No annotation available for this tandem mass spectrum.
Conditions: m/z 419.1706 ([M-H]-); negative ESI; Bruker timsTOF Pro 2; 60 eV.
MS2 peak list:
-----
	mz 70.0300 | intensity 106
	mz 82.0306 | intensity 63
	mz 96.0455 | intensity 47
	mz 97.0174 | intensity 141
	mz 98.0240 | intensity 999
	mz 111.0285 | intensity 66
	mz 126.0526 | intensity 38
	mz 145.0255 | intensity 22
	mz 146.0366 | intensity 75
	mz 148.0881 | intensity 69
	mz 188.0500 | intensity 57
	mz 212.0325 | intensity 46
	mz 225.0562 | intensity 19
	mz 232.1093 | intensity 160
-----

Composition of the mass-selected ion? C21H22F3N4O2-. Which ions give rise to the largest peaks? 232.1093 C12H14N3O2-; 98.0240 C4H4NO2-; 70.0300 C3H4NO-. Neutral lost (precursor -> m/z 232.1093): C9H8F3N. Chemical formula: C21H23F3N4O2. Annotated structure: Cn1ncc2c1CCCC2NC(=O)C1CC(=O)N(Cc2cccc(C(F)(F)F)c2)C1.
